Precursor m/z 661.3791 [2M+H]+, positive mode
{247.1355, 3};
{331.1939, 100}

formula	C18H23FN4O
smiles	CC(C)CC(=O)Nc1cc(-c2nnc3n2CCCCC3)ccc1F
instrument	Bruker timsTOF Pro 2
collision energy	60 eV
ccs	258.3
